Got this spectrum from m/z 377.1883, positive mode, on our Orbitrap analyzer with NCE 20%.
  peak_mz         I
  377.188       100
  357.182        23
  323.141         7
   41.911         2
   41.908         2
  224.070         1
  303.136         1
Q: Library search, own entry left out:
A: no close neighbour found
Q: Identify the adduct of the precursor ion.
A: [M+H]+
Q: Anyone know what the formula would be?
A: C21H21FN6
Q: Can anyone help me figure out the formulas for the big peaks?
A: 357.182 C21H21N6+, 323.141 C17H16FN6+
Q: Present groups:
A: aniline nitrogen, benzene ring, pyridine, imidazole, aryl fluoride
Q: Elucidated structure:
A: Cc1c(F)c(Nc2ccc(-c3cn(C)cn3)cn2)cc2c1ncn2CC1CC1
